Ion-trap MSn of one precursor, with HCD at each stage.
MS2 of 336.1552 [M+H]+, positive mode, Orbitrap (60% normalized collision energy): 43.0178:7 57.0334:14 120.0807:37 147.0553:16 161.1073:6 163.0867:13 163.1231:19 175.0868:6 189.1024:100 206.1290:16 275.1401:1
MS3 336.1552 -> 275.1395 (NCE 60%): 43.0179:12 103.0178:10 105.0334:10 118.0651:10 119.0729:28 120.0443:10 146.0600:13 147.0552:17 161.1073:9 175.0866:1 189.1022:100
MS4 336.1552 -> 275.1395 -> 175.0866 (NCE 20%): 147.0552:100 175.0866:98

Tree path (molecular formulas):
C16H22N3O5+ -(CH3NO2)-> C15H19N2O3+ -(C5H8O2)-> C10H11N2O+
Formula: C16H21N3O5
Smiles: COC(C)(C(=O)O)C(=O)N1CCN(c2ccc(C(N)=O)cc2)CC1
